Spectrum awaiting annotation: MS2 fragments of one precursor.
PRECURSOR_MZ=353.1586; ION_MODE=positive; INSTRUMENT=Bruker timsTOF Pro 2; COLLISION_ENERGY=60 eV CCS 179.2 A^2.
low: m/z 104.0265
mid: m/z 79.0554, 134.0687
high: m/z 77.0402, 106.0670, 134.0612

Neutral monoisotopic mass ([M+Na]+): 353.1586 - 22.9892 = 330.1694 Da
Of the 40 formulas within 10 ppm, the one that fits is C17H22N4O3 (+0.6 ppm, RDBE 9).
Going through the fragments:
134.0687 C5H9N3Na+, loss of C12H13NO3
134.0612 C8H8NO+, loss of C9H14N3NaO2
106.0670 C7H8N+, loss of C10H14N3NaO3
79.0554 C6H7+, loss of C11H15N4NaO3
77.0402 C6H5+, loss of C11H17N4NaO3; phenyl
The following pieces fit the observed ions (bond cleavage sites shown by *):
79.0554 *c1ccccc1
77.0402 *c1ccccc1
The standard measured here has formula C17H22N4O3 and structure Cn1cnnc1C1CC(O)C(CNC(=O)COc2ccccc2)C1.
Isomers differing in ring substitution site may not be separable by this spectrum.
